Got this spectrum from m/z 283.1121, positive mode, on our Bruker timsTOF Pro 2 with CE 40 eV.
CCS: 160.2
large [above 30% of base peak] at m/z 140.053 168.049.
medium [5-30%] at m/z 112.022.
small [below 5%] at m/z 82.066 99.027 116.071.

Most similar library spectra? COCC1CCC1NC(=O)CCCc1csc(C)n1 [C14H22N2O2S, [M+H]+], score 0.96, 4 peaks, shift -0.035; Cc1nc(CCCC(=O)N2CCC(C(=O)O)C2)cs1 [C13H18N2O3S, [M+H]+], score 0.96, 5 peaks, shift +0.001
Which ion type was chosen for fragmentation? [M+H]+
Formula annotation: C13H18N2O3S
Enter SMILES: OC(=O)C1CCCN1C(=O)CCCc1csc(C)n1
